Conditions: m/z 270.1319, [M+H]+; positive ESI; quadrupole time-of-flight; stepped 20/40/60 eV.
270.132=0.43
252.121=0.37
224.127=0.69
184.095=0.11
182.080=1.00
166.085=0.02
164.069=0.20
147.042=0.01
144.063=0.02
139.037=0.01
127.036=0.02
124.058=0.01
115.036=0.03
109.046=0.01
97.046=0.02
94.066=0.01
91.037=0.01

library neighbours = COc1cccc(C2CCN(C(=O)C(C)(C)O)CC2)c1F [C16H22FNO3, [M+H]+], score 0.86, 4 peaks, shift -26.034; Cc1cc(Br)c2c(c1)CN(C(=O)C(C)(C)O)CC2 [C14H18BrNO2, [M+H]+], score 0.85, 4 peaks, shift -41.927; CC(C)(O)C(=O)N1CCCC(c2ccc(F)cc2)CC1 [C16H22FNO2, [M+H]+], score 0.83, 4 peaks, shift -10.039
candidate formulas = C11H18F3NO3 (+2.8 ppm), C8H20ClN5O3 (-3.1 ppm), C9H15N7O3 (+3.7 ppm); 14 CHNOPSFCl formulas within 10 ppm
formula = C11H18F3NO3
neutral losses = H2O (water) to 252.121
groups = amide; alcohol; trifluoromethyl
smiles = CC(C)(O)C(=O)N1CCCC(O)(C(F)(F)F)CC1
